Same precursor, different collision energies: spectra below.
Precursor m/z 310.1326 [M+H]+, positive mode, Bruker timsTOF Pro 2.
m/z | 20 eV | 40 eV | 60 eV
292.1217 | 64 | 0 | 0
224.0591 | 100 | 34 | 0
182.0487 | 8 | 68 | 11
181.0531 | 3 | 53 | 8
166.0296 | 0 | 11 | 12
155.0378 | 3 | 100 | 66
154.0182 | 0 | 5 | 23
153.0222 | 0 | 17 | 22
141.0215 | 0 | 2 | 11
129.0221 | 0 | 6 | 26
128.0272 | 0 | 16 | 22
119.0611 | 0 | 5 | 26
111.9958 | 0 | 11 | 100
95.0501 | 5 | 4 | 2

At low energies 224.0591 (C10H11ClN3O+) dominates the spectrum; 111.9958 (C5H3ClN+) does so at high energies.
Top-ranked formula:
C15H20ClN3O2
Candidate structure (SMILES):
CC(O)(C(=O)N1CCN(c2ncccc2Cl)CC1)C1CC1
